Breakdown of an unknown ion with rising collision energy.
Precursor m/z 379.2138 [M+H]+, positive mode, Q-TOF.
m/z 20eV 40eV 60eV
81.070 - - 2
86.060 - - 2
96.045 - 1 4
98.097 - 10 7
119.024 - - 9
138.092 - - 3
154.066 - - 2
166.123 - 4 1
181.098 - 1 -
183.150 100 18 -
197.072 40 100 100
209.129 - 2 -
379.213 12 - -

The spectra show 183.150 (C10H19N2O+) as the strongest signal at low energy, with 197.072 (C12H9N2O+) taking its place at high energy.
Exercise: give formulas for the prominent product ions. 197.072 C12H9N2O+; 183.150 C10H19N2O+; 98.097 C6H12N+. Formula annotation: C22H26N4O2. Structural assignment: C1CCC(N2CCCC2=O)CCN1C(=O)Nc1ccnc(-c2ccccc2)c1.
